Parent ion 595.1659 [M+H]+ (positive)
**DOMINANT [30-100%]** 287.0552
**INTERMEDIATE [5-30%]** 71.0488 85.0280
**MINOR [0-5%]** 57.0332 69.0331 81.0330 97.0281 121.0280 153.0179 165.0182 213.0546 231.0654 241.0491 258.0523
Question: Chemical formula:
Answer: C27H30O15
Question: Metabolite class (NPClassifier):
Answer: Shikimates and Phenylpropanoids; Flavonoids
Question: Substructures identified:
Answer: phenol, alcohol, glycoside, benzene ring
Question: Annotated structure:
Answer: CC1OC(OCC2OC(Oc3c(-c4ccc(O)cc4)oc4cc(O)cc(O)c4c3=O)C(O)C(O)C2O)C(O)C(O)C1O
Question: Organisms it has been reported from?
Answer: Ginkgo biloba, Camellia sinensis, Prunus avium and others
Question: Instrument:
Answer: Orbitrap ID-X
Question: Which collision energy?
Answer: NCE 60
